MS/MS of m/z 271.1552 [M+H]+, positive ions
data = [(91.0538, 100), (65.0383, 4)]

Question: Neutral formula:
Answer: C15H18N4O
Question: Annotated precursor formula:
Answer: C15H19N4O+
Question: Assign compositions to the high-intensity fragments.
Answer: 91.0538 C7H7+; 65.0383 C5H5+
Question: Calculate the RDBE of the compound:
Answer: 9
Question: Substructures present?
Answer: amide, benzene ring
Question: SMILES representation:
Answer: CC1(C)CC1C(=O)Nc1ncn(Cc2ccccc2)n1
Question: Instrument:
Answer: Orbitrap ID-X
Question: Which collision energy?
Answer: NCE 60%
